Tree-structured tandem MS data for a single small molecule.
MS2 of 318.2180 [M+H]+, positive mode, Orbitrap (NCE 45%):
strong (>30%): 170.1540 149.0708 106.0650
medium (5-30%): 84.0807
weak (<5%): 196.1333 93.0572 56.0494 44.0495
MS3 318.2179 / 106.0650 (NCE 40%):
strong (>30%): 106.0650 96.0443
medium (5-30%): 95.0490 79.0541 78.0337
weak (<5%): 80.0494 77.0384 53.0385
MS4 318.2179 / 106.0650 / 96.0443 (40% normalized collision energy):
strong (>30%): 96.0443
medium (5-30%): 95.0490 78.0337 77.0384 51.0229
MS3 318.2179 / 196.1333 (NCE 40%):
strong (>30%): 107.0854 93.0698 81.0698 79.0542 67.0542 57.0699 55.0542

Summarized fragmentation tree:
C18H28N3O2+, minus C11H20N2O2 gives C7H8N+
C18H28N3O2+, minus C7H10N2 gives C11H18NO2+
- Assigned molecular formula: C18H27N3O2
- What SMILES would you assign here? C1COCCC1C1CCN(C(=O)NCCc2cccnc2)CC1
